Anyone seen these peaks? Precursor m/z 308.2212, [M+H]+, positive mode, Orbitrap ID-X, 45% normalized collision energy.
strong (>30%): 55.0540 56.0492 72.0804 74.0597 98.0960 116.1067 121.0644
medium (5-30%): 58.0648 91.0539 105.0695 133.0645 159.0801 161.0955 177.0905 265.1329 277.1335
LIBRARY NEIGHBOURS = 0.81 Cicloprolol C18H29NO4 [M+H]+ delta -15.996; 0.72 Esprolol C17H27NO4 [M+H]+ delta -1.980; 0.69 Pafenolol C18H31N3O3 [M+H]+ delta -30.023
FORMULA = C18H29NO3
PRECURSOR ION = C18H30NO3+
FRAGMENTS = 72.0804 C4H10N+, 56.0492 C3H6N+, 55.0540 C4H7+
CLASS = Tyrosols and derivatives
GROUPS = alcohol, secondary amine, benzene ring
SMILES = CC(C)NCC(O)COc1ccc(CCOCC2CC2)cc1
NAME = Levobetaxolol
